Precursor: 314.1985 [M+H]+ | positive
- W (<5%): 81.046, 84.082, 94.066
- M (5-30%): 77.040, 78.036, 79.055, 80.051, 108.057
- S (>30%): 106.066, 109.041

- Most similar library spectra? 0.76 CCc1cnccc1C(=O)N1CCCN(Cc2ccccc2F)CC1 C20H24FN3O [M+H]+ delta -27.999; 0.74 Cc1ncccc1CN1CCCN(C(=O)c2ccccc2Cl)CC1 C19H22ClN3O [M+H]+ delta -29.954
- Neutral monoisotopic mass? 313.1903
- Write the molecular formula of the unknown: C17H23N5O
- Annotated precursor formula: C17H24N5O+
- Compound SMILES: CC(c1ccncc1)N1CCC(NC(=O)c2cn(C)cn2)CC1
- MS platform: Bruker timsTOF Pro 2
- CE: 60 eV
- Collision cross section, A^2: 176.5
